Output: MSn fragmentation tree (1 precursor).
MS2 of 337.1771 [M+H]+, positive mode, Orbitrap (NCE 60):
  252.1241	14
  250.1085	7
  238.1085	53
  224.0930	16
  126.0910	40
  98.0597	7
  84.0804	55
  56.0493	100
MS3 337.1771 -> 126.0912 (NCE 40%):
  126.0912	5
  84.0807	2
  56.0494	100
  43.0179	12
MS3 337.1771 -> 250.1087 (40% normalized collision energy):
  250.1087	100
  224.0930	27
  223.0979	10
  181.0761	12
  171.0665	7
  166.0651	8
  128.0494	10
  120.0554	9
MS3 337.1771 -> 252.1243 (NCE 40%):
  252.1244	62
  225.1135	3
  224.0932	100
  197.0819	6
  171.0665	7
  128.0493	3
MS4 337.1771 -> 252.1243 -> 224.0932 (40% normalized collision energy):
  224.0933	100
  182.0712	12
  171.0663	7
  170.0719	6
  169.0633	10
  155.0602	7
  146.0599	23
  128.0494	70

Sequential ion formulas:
C18H21N6O+ -(C11H9N5)-> C7H12NO+
C18H21N6O+ -(C4H9NO)-> C14H12N5+
C18H21N6O+ -(C4H7NO)-> C14H14N5+ -(C2H4)-> C12H10N5+
formula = C18H20N6O
smiles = CC(=O)N1CCCN(c2cc(-c3ccccc3)nc3ncnn23)CC1
